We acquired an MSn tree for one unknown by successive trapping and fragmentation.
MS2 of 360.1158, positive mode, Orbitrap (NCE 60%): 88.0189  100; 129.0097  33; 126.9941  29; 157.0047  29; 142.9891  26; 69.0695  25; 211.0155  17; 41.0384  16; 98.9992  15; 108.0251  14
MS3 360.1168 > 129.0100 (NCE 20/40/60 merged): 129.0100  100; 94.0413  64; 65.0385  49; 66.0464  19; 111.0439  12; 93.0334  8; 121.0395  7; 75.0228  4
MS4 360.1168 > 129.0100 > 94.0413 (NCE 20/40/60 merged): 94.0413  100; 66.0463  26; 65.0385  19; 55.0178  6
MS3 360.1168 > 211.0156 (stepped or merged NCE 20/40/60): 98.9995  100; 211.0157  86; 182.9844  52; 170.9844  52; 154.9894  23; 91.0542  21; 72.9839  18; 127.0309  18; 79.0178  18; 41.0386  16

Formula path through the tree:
C17H21ClF2NO3+ -(C11H15F2NO2)-> C6H6ClO+ -(Cl)-> C6H6O+
C17H21ClF2NO3+ -(C7H13F2N)-> C10H8ClO3+
Precursor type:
[M+H]+
Formula:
C17H20ClF2NO3
Any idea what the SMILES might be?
C1CCOc2c(Cl)cc(C(=O)N(CC(F)F)CC3CCC3)cc2O1
